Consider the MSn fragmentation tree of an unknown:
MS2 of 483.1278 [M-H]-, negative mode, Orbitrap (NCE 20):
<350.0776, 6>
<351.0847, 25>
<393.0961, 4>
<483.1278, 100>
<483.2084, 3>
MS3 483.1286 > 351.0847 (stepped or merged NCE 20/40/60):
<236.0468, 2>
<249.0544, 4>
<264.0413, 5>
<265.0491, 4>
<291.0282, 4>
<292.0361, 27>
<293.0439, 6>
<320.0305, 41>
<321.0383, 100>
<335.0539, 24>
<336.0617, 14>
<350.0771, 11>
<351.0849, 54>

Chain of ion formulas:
C25H23O10- -(C5H8O4)-> C20H15O6-
formula: C25H24O10
smiles: COc1c(-c2ccc(O)cc2)cc(OC)c2c1oc1cc(O)c(OC3OC(CO)C(O)C3O)cc12
